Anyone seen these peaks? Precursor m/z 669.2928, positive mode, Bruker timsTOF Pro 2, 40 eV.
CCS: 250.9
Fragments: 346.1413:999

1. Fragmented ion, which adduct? [2M+Na]+
2. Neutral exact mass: 323.1521
3. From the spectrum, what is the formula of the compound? C20H21NO3
